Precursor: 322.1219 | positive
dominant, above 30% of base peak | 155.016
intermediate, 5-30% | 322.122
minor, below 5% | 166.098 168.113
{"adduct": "[M+H]+", "formula": "C15H19N3O3S", "fragments": "168.113 C8H14N3O+, 155.016 C7H7O2S+", "smiles": "Cc1noc(C2CCCN(Cc3cc(C(=O)O)sc3C)C2)n1", "instrument": "Orbitrap ID-X", "collision_energy": "NCE 20%"}
